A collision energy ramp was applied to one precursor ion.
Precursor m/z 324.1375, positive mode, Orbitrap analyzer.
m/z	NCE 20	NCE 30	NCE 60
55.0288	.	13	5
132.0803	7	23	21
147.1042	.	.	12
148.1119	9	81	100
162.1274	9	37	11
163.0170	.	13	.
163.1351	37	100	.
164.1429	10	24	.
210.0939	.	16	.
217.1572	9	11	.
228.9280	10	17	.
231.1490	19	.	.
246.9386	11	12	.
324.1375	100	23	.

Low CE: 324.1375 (C15H22N3O3S+) most intense. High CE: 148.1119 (C10H14N+) most intense.
Question: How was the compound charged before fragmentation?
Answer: [M+H]+
Question: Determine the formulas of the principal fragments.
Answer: 210.0939 C11H16NOS+, 164.1429 C11H18N+, 163.1351 C11H17N+, 163.0170 C4H7N2O3S+, 162.1274 C11H16N+, 148.1119 C10H14N+, 147.1042 C10H13N+, 55.0288 C2H3N2+
Question: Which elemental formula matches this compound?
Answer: C15H21N3O3S
Question: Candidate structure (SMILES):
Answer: Cc1onc(N)c1S(=O)(=O)N(C)c1ccc(C(C)(C)C)cc1
